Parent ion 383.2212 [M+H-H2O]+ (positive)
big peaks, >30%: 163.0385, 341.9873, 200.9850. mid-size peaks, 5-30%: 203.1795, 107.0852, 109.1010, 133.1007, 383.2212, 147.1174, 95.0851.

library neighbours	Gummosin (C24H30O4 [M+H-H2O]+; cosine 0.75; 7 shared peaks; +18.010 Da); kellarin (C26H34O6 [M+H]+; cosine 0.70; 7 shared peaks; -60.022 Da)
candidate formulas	C14H30F2N6O5 (-0.2 ppm), C24H32O5 (-1.2 ppm), C21H33FO6 (-4.1 ppm); 35 CHNOPSFCl formulas within 5 ppm
formula	C24H32O5
fragments	203.1795 C15H23+, 163.0385 C9H7O3+, 107.0852 C8H11+
np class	Shikimates and Phenylpropanoids; Coumarins
name	7-[(2,6-dihydroxy-2,5,5,8a-tetramethyl-3,4,4a,6,7,8-hexahydro-1H-naphthalen-1-yl)methoxy]chromen-2-one
smiles	CC1(O)CCC2C(C)(C)C(O)CCC2(C)C1COc1ccc2ccc(=O)oc2c1
instrument	Orbitrap ID-X
collision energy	30% (normalized)
